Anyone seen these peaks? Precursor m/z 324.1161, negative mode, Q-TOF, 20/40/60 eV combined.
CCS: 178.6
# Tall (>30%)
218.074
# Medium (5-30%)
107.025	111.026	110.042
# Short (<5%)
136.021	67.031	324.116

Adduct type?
[M-H]-
Formulas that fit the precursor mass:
C18H16FN3O2 (+2.2 ppm), C16H21FNO3P (-2.9 ppm), C17H21ClFNO2 (-3.4 ppm); 46 CHNOPSFCl formulas within 10 ppm
Molecular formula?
C18H16FN3O2
Does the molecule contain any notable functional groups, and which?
amide; benzene ring; imidazole; aryl fluoride
Assigned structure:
O=C(Cn1ccnc1)NCc1ccccc1Oc1ccccc1F
Name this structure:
N-{[2-(2-fluorophenoxy)phenyl]methyl}-2-(1H-imidazol-1-yl)acetamide
